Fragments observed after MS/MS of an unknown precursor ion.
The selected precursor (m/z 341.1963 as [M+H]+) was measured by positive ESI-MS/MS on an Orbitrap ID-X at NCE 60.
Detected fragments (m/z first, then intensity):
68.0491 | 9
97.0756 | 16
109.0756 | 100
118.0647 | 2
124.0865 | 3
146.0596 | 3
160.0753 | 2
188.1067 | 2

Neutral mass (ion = [M+H]+): 341.1963 - 1.0073 = 340.1890 Da.
formula_candidates=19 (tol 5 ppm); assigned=C19H24N4O2; error=-2.7 ppm; rdbe=10
Annotated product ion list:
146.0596 C9H8NO+, loss of C10H17N3O
109.0756 C6H9N2+, loss of C13H16N2O2
97.0756 C5H9N2+, loss of C14H16N2O2
Give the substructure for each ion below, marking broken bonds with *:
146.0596 *COc1cccc2c1ccn2*
109.0756 *Cc1c(C)n[nH]c1C
97.0756 *c1c(C)n[nH]c1C
The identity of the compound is Cc1n[nH]c(C)c1CNC(=O)COc1cccc2c1ccn2C(C)C, formula C19H24N4O2.
